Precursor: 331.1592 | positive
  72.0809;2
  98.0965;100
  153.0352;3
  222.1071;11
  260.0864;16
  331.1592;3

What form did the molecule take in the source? [M+H]+
Which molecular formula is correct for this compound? C17H22N4OS
Fragment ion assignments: 260.0864 C13H14N3OS+; 98.0965 C6H12N+
Which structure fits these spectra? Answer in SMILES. Cc1ccccc1Cc1n[nH]c(SCCN2CCCC2)nc1=O
Instrument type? Orbitrap ID-X
Which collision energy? NCE 30
